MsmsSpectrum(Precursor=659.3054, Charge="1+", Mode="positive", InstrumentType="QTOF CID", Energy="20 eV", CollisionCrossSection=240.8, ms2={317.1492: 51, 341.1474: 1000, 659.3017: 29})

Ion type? [2M+Na]+. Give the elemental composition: C17H22N2O4. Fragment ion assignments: 341.1474 C17H22N2NaO4+; 317.1492 C17H21N2O4+.
